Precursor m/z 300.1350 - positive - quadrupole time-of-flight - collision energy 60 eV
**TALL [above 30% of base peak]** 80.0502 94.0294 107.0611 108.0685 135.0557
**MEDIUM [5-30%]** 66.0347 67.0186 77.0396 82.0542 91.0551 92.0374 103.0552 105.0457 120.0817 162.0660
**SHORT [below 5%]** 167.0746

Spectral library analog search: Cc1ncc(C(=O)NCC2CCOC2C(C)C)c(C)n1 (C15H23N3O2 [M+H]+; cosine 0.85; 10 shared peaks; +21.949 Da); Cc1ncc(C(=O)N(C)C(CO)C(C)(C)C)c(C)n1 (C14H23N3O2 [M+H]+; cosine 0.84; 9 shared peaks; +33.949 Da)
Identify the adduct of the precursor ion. [M+H]+
Neutral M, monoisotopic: 299.1270
Possible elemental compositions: C16H17N3O3 (+2.4 ppm), C8H22ClN7OS (-6.0 ppm), C10H22ClN3O5 (+9.8 ppm); 31 CHNOPSFCl formulas within 10 ppm
Formula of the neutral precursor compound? C16H17N3O3
Peak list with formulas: 162.0660 C8H8N3O+; 135.0557 C7H7N2O+; 120.0817 C8H10N+; 108.0685 C6H8N2+; 107.0611 C6H7N2+; 105.0457 C6H5N2+; 103.0552 C8H7+; 77.0396 C6H5+
List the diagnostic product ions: 120.0817 = phenylalanine immonium; 91.0551 = benzyl/tropylium; 77.0396 = phenyl
Structure, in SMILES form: Cc1ncc(C(=O)NC(Cc2ccccc2)C(=O)O)c(C)n1
